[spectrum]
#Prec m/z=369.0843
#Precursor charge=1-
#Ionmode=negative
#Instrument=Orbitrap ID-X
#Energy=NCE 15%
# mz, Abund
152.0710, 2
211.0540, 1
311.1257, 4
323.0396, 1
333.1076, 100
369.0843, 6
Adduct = [M+Cl]-
Formula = C17H19FN2O2S
Smiles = COc1cc(NC(=S)NCCc2ccc(F)cc2)cc(OC)c1
